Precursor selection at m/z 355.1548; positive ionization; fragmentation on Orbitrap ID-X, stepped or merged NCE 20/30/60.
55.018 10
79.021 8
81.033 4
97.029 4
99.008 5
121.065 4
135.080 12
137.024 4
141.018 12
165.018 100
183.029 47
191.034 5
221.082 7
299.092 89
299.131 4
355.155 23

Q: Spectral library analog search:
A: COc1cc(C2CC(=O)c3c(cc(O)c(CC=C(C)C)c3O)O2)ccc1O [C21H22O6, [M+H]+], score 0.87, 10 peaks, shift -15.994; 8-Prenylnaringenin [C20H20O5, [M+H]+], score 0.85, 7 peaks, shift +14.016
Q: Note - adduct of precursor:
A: [M+H]+
Q: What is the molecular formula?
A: C21H22O5
Q: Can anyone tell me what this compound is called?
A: 5,7-dihydroxy-2-(4-methoxyphenyl)-6-(3-methylbut-2-enyl)-2,3-dihydrochromen-4-one
Q: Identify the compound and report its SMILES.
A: Oc1c(CC=C(C)C)c(O)cc2c1C(=O)CC(c1ccc(OC)cc1)O2
